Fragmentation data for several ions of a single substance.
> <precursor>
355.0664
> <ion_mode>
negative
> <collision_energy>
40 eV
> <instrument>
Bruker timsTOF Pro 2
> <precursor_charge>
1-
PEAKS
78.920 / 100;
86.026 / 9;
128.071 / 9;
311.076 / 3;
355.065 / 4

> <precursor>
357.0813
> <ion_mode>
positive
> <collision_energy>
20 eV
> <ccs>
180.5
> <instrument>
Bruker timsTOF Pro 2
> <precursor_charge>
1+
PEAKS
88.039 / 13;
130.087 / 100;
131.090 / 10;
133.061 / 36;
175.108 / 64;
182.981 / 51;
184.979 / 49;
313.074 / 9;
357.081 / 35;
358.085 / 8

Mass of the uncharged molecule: 356.0737 from 355.0664 as [M-H]-, 356.0740 from 357.0813 as [M+H]+.
formula: C15H21BrN2O3
fragments: from the [M+H]+ precursor, 182.981 C8H8Br+, 175.108 C7H15N2O3+, 133.061 C4H9N2O3+, 130.087 C6H12NO2+, 88.039 C3H6NO2+
smiles: CC(NC(=O)CN(CC(=O)O)C(C)C)c1ccc(Br)cc1
